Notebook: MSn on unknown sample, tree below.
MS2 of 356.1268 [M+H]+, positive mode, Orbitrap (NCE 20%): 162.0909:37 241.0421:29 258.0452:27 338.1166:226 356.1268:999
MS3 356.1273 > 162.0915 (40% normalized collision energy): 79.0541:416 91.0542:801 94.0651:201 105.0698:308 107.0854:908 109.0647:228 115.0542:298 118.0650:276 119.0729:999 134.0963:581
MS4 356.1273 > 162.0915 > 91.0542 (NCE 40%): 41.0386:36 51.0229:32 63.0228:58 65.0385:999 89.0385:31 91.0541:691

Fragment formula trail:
C18H19ClN5O+ -(C8H7ClN4)-> C10H12NO+
1. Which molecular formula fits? C18H18ClN5O
2. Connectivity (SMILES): Cc1nc(C(C)C)ccc1C(=O)Nc1ccn(-c2ncccc2Cl)n1
3. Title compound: N-[1-(3-chloropyridin-2-yl)-1H-pyrazol-3-yl]-2-methyl-6-(propan-2-yl)pyridine-3-carboxamide
